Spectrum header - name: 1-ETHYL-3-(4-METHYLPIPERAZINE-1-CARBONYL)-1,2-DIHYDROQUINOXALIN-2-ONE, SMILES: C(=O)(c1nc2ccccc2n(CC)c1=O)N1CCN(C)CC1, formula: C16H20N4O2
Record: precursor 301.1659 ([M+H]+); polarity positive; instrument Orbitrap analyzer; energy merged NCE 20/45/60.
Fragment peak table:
mz	relative abundance
99.091	157
145.040	430
145.076	212
173.071	338
175.087	121
244.108	90
258.124	103
301.166	999
